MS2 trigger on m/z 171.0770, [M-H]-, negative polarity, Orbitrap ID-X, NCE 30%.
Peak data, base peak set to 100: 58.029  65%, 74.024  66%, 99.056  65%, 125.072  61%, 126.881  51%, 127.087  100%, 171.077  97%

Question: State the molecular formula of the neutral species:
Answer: C7H12N2O3
Question: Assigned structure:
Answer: O=C(O)CNC(=O)C1CCCN1
Question: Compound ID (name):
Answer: H-pro-gly-oh
Question: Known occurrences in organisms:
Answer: Homo sapiens
